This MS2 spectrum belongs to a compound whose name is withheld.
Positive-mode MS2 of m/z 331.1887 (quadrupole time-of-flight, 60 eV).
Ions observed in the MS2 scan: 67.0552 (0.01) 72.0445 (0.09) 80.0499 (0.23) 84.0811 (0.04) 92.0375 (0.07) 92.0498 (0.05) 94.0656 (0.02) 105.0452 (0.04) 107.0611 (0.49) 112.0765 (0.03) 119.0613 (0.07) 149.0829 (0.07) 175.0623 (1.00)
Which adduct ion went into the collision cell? [M+H]+. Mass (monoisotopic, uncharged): 330.1804. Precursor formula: C16H23N6O2+. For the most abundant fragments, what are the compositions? 175.0623 C8H7N4O+, 107.0611 C6H7N2+, 80.0499 C5H6N+. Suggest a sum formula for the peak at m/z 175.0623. C8H7N4O+. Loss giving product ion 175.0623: C8H16N2O. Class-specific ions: 84.0811 = tetrahydropyridinium (piperidine type). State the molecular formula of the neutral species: C16H22N6O2. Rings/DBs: 9. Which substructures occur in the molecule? amide, urea, pyridine, piperidine. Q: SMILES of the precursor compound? c1c(C)ccn2c(NC(=O)C3CCN(C(=O)N(C)C)CC3)nnc12.
